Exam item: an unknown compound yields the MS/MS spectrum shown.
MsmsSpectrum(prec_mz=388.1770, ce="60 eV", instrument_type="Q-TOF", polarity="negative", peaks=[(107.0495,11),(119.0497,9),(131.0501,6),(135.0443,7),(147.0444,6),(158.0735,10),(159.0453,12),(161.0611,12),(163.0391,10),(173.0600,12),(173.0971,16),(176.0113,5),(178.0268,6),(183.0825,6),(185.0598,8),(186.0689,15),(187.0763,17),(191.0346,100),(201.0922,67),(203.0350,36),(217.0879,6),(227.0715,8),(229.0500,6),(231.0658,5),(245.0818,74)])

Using [M-H]-, the arithmetic 388.1770 + 1.0073 gives 389.1843 Da for M.
Elemental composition C21H27NO6 (+1.1 ppm, RDBE 9), picked from 75 formulas within 10 ppm.
Product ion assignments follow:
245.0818 C14H13O4-, loss of C7H13NO2
201.0922 C13H13O2-, loss of C8H13NO4
191.0346 C10H7O4-, loss of C11H19NO2
187.0763 C12H11O2-, loss of C9H15NO4
173.0971 C12H13O-, loss of C9H13NO5
Cleaved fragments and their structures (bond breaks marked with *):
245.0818 *C(C)=CCc1c(O)c2c(c(C)c1OC)COC2=O
191.0346 *c1c(O)c2c(c(C)c1OC)COC2=O
With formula C21H27NO6, the structure that explains the spectrum is COc1c(C)c2c(c(O)c1CC=C(C)CCC(=O)N1CC(C)(O)C1)C(=O)OC2.
